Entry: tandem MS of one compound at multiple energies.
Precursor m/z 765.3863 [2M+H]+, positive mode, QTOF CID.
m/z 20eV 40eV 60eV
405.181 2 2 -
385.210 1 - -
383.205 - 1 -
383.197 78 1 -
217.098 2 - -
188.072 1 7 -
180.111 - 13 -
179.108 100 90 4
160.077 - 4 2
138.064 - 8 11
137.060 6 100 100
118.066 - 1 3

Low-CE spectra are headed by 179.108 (C11H15O2+); high-CE spectra are headed by 137.060 (C8H9O2+).
- Which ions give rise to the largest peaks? 383.197 C22H27N2O4+; 179.108 C11H15O2+; 137.060 C8H9O2+
- Formula: C22H26N2O4
- Give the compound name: (2S)-1-acetyl-N-{[3-methoxy-4-(propan-2-yloxy)phenyl]methyl}-2,3-dihydro-1H-indole-2-carboxamide
- Give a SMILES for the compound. O=C(NCc1ccc(OC(C)C)c(OC)c1)C1Cc2ccccc2N1C(C)=O
